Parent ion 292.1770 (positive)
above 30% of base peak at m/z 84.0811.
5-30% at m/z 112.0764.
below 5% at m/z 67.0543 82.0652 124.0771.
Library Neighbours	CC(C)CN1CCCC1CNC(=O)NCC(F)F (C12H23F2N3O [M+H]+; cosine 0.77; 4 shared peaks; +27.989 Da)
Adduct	[M+H]+
Candidate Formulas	C14H21N5O2 (+0.7 ppm), C14H29NOS2 (+2.3 ppm), C12H26N3O3P (-5.0 ppm), C9H21F4N5O (+5.2 ppm), C14H26FNO2S (+9.9 ppm); 10 CHNOPSFCl formulas within 10 ppm
Formula	C14H21N5O2
Smiles	O=C1CCCCN1CC(=O)N1CCCC1Cn1ccnn1
Instrument	Bruker timsTOF Pro 2
Collision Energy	60 eV
Ccs	159.6
